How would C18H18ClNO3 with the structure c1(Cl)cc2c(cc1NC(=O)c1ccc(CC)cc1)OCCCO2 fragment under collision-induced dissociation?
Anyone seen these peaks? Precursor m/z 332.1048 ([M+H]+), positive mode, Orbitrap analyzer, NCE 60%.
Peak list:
strong (>30%): 133.0644
medium (5-30%): 123.0800 105.0695 103.0538 79.0539
weak (<5%): 198.0312
